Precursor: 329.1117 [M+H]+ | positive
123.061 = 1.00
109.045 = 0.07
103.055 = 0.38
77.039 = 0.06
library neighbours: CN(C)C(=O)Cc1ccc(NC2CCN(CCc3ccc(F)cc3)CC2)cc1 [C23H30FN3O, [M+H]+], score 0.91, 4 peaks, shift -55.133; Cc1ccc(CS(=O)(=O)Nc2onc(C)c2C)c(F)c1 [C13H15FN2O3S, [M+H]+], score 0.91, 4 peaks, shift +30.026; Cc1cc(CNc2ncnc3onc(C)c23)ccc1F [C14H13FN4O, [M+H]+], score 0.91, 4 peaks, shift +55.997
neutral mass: 328.1035
formula: C15H15F3N2O3
rdbe: 8
smiles: Cc1onc(OC(F)F)c1NC(=O)CC(C)c1ccccc1F
instrument: Bruker timsTOF Pro 2
collision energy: 40 eV
ccs: 167.1
